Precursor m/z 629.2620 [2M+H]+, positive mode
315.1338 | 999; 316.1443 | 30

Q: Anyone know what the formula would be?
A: C17H18N2O4
Q: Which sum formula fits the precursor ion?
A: C34H37N4O8+
Q: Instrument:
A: Bruker timsTOF Pro 2
Q: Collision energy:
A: 20 eV
Q: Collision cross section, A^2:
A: 262.7
